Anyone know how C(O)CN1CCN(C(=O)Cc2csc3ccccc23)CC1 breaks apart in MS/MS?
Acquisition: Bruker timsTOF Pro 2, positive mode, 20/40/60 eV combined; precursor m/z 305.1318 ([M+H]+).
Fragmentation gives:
70.066 <0.03>, 84.068 <0.02>, 84.081 <0.03>, 88.076 <0.11>, 103.054 <0.04>, 113.108 <0.04>, 129.103 <0.05>, 131.118 <0.51>, 147.027 <1.00>, 149.024 <0.06>, 175.022 <0.02>, 244.080 <0.04>, 262.090 <0.12>, 305.132 <0.76>
